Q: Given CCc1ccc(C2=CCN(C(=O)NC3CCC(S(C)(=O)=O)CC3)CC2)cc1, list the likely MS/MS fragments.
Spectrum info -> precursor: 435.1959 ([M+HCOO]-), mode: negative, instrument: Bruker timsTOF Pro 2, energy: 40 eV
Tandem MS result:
<pre>
m/z: 30.0251 Int.: 2.8
m/z: 78.9850 Int.: 64.1
m/z: 155.0165 Int.: 8.8
m/z: 157.0286 Int.: 3.7
m/z: 160.0441 Int.: 22.4
m/z: 184.1130 Int.: 21.3
m/z: 186.1287 Int.: 94.8
m/z: 187.0498 Int.: 2.2
m/z: 198.1285 Int.: 6.0
m/z: 202.0545 Int.: 100.0
m/z: 389.1801 Int.: 3.4
m/z: 390.1927 Int.: 3.4
</pre>
Collision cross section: 214.2
